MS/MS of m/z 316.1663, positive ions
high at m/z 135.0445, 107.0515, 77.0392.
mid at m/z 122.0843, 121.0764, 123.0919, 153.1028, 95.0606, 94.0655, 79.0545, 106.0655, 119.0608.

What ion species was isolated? [M+H]+. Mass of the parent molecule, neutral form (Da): 315.1583. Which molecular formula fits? C17H21N3O3. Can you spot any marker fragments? 77.0392 = phenyl. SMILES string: Cc1ccc(O)c(C(=O)NCC2CCOC2c2ccnn2C)c1. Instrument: Bruker timsTOF Pro 2. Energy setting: 60 eV. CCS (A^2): 170.6.
